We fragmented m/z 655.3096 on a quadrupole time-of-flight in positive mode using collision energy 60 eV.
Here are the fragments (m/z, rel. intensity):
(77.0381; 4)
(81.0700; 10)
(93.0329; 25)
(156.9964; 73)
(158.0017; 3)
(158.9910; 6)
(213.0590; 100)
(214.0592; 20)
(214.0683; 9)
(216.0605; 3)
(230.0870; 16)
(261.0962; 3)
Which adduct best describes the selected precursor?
[2M+H]+
If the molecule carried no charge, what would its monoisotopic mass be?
327.1504
Molecular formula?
C16H25NO4S
MS2 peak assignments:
213.0590 C10H13O3S+; 156.9964 C6H5O3S+; 93.0329 C6H5O+; 81.0700 C6H9+; 77.0381 C6H5+
In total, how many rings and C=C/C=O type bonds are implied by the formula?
5
Candidate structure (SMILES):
O=S(=O)(NC1CCC(CO)C1)c1ccc(OCC(C)C)cc1
